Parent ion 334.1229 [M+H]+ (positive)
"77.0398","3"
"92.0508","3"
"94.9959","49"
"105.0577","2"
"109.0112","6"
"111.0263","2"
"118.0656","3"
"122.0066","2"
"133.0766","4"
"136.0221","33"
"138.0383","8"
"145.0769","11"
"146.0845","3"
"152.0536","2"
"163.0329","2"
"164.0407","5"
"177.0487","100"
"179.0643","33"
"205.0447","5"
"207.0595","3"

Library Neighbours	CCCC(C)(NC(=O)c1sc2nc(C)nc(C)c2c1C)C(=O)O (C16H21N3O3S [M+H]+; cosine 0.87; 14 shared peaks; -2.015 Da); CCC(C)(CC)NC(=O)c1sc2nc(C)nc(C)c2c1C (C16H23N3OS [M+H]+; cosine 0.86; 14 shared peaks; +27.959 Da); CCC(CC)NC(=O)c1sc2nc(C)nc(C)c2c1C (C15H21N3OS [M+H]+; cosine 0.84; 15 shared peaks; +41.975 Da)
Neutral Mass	333.1147
Formula	C16H19N3O3S
Rdbe	9
Smiles	Cc1nc(C)c2c(C)c(C(=O)N3CCC(C(=O)O)CC3)sc2n1
Instrument	Bruker timsTOF Pro 2
Collision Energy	60 eV
Ccs	183.1
